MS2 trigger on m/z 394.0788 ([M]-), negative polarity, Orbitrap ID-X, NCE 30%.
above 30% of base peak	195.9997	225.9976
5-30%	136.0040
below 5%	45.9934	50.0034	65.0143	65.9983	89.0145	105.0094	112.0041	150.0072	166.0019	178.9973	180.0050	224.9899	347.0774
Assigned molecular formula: C18H12N5O6. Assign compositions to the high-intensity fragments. 225.9976 C6H2N4O6-, 195.9997 C6H2N3O5-, 180.0050 C6H2N3O4-. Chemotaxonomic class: Benzenoids > Benzene and substituted derivatives > Nitrobenzenes. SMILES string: c1ccc(N([N]c2c([N+](=O)[O-])cc([N+](=O)[O-])cc2[N+](=O)[O-])c2ccccc2)cc1. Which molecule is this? 1,1-Diphenyl-2-picrylhydrazyl.
